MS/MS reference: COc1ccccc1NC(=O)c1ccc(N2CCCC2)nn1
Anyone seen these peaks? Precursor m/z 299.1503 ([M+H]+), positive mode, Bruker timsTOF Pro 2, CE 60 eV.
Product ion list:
120.0560	100	C6H6N3+
135.0320	95	C5H3N4O+
77.0389	69	C6H5+
81.0448	63	C4H5N2+
94.0653	51	C6H8N+
148.0871	50	C8H10N3+
94.0527	48
93.0453	46
92.0498	35	C6H6N+
79.0416	34	C5H5N+
95.0602	33
91.0419	22	C6H5N+
Collision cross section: 177.1
